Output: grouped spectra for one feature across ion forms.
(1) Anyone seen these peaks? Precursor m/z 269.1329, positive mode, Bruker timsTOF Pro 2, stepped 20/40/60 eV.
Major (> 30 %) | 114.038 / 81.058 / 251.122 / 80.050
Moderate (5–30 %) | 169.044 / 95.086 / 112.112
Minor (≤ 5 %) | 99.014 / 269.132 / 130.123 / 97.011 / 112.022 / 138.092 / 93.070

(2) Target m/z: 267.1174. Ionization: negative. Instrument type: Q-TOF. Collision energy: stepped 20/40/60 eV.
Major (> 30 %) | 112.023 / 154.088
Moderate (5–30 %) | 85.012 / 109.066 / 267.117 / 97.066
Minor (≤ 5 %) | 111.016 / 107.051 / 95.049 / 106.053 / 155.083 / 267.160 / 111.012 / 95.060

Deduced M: 268.1256 from 269.1329 as [M+H]+; 268.1247 from 267.1174 as [M-H]-.
Candidate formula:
C13H20N2O2S
Q: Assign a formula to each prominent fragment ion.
from the [M+H]+ precursor, 251.122 C13H19N2OS+, 169.044 C7H9N2OS+, 114.038 C5H8NS+, 81.058 C5H7N+, 80.050 C5H6N+
Name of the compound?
1-{[(1R,2S)-2-hydroxycyclohexyl]methyl}-3-(5-methylthiophen-2-yl)urea
What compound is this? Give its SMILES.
Cc1ccc(NC(=O)NCC2CCCCC2O)s1
